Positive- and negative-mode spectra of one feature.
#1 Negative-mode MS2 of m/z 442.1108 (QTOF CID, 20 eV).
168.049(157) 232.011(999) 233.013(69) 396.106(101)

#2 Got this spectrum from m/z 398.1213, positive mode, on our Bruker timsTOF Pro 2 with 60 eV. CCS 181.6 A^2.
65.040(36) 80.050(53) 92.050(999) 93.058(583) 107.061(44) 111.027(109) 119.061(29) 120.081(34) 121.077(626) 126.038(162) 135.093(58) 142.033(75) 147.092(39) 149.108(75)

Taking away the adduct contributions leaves 397.1126 from 442.1108 as [M+HCOO]-, 397.1140 from 398.1213 as [M+H]+.
{"formula": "C17H23N3O4S2", "fragments": "from the [M+HCOO]- precursor, 396.106 C17H22N3O4S2-; 232.011 C8H10NO3S2-; 168.049 C8H10NOS-", "smiles": "C(CCO)N(Cc1ccccn1)S(=O)(=O)c1ccc(C(C)NC(C)=O)s1"}
